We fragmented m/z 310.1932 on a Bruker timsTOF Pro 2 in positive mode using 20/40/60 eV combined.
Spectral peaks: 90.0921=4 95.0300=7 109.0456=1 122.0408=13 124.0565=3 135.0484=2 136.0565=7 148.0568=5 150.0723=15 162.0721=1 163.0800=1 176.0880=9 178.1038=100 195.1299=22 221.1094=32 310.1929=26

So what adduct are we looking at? [M+H]+
Neutral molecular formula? C16H24FN3O2
SMILES: CCC(CO)NC(=O)NC1CCCN(c2cccc(F)c2)C1
